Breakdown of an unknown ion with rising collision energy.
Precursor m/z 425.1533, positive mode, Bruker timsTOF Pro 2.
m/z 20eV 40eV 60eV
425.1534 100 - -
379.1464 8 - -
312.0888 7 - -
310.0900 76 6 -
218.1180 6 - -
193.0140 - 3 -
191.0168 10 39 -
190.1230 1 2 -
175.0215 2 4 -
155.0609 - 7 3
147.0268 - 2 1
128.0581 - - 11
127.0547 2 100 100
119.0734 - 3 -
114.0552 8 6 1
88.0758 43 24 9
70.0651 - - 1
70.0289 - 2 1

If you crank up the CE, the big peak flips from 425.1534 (C23H25N2O4S+) to 127.0547 (C10H7+).
Ionized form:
[M+H]+
For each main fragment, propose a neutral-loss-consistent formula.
310.0900 C18H16NO2S+; 191.0168 C10H7O2S+; 127.0547 C10H7+; 88.0758 C4H10NO+
Give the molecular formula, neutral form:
C23H24N2O4S
Structure, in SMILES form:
O=C(C(Cc1ccccc1)NS(=O)(=O)c1ccc2ccccc2c1)N1CCOCC1
